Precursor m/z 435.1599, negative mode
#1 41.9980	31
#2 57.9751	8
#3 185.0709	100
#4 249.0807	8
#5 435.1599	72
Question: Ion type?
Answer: [M-H]-
Question: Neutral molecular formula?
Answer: C22H24N6O2S
Question: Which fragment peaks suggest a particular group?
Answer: 41.9980 = cyanate
Question: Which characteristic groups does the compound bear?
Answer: amide, benzene ring, indole, piperidine, pyrimidine
Question: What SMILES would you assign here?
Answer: [nH]1cc(CCNC(=O)c2cc(=O)nc3sc(N4CCCC(C)C4)nn23)c2ccccc12
Question: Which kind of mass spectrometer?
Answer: Orbitrap ID-X
Question: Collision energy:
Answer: NCE 20%
